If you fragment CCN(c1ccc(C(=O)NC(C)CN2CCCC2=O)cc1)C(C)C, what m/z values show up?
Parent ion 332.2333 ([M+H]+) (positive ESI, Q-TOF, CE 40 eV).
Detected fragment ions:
big peaks: 148.0765	190.1233
mid-size peaks: 126.0922	120.0817
